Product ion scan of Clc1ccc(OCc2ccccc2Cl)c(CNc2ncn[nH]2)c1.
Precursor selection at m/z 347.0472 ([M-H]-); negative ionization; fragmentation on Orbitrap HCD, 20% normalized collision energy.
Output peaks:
weak [<5%]: 69.034
medium [5-30%]: 113.024	139.039	186.054	207.043	221.023	347.047
strong [>30%]: 205.028
